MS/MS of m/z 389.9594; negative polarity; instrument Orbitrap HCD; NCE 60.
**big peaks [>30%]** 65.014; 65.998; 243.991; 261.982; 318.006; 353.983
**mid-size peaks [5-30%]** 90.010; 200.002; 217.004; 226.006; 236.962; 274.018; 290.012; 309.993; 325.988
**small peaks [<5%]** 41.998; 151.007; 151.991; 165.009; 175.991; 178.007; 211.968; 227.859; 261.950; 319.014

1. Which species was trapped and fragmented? [M-H]-
2. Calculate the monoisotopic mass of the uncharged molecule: 390.9682
3. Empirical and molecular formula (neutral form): C17H8Cl3N3O2
4. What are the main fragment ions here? 353.983 C17H6Cl2N3O2-; 318.006 C17H5ClN3O2-; 309.993 C16H6Cl2N3-; 290.012 C16H5ClN3O-; 243.991 C11H3ClN3O2-; 217.004 C10H4ClN3O-; 200.002 C10H3ClN3-; 65.998 C3NO-
5. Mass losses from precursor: ClH (hydrogen chloride) to 353.983
6. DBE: 14
7. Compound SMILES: N#CC(=C(O)c1ccc(Cl)cc1Cl)c1nc2cc(Cl)ccc2c(=O)[nH]1
8. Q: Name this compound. Ciliobrevin D
